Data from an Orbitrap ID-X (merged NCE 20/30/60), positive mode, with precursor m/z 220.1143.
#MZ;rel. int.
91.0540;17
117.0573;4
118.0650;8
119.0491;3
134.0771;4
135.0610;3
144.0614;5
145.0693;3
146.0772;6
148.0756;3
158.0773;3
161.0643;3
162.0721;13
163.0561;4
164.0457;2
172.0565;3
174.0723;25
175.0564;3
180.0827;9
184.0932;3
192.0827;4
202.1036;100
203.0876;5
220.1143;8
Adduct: [M+H-H2O]+
Neutral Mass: 237.1172
Precursor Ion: C11H15BNO3+
Neutral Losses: H2O (water) to 202.1036
Formula: C11H16BNO4
Name: Epetraborole
Smiles: NCC1OB(O)c2c(OCCCO)cccc21
